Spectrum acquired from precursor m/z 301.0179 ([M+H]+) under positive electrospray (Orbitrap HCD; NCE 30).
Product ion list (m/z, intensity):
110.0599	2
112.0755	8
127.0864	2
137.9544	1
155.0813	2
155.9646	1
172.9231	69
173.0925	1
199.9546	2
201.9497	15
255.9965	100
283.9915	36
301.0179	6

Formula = C11H13BrN2O3
Fragments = 283.9915 C11H11BrNO3+, 255.9965 C10H11BrNO2+, 201.9497 C6H5BrNO2+, 172.9231 C5H2BrO2+, 112.0755 C6H10NO+
Neutral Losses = H3N (ammonia) to 283.9915; CH3NO (formamide (or NH3 + CO)) to 255.9965
Groups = amide; piperidine; furan; aryl bromide
Smiles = NC(=O)C1CCN(C(=O)c2ccc(Br)o2)CC1
